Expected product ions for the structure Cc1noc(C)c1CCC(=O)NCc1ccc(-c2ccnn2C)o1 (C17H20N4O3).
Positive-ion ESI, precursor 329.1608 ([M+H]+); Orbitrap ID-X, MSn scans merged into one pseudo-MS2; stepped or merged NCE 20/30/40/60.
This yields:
# Ion m/z	Relative
51.0229	121
54.0338	54
65.0385	82
77.0385	50
79.0177	61
79.0541	89
92.0493	48
95.0238	47
104.0493	48
106.0650	74
109.0395	183
118.0524	111
133.0759	48
147.0551	172
161.0709	1000
329.1609	384
